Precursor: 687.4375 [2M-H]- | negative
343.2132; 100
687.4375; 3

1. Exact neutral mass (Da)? 344.2212
2. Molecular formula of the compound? C19H28N4O2
3. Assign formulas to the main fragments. 343.2132 C19H27N4O2-
4. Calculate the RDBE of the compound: 8
5. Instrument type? Bruker timsTOF Pro 2
6. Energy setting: 20 eV
7. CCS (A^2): 260.6
